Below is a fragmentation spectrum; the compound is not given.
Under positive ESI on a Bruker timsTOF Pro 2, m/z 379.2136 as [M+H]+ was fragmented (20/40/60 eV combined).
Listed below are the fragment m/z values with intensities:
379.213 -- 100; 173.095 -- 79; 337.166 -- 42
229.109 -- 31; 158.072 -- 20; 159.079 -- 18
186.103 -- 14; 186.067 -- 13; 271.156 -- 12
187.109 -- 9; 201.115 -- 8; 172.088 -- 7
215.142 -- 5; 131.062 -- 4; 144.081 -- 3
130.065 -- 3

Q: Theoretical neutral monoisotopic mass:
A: 378.2056
Q: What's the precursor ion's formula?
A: C22H27N4O2+
Q: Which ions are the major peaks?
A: 337.166 C19H21N4O2+, 229.109 C12H13N4O+, 158.072 C9H8N3+
Q: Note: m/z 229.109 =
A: C12H13N4O+
Q: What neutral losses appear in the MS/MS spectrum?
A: C3H6 (propene) to 337.166
Q: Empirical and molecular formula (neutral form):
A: C22H26N4O2
Q: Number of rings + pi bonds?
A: 12
Q: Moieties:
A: amide, benzene ring, pyridine, pyrazole
Q: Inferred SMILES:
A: Cc1cccc(OCCNC(=O)c2cc(C3CC3)nc3c2cnn3C(C)C)c1
